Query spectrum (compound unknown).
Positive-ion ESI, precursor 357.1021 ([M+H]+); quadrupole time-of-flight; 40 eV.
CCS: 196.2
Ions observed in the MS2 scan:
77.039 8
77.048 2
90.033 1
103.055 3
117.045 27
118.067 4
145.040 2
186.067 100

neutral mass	356.0943
formula	C17H16N4O3S
smiles	Cc1nn(-c2ccccc2)nc1C(=O)Nc1cccc(S(C)(=O)=O)c1
